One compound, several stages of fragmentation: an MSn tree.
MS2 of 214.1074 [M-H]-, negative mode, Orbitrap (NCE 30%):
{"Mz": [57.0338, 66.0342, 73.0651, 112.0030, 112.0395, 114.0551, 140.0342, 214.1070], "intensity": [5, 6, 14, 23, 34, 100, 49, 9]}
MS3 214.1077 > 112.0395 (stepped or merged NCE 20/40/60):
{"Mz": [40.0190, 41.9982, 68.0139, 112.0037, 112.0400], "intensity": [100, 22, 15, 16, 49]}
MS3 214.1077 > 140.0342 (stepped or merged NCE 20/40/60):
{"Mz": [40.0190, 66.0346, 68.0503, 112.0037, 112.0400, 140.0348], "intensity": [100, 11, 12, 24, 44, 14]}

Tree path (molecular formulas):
C10H16NO4- -(C5H10O2)-> C5H6NO2-
formula: C10H17NO4
class: Carboxylic acids and derivatives / Amino acids, peptides, and analogues
smiles: CC(C)(C)OC(=O)N1CCCC1C(=O)O
name: N-Boc-D-proline
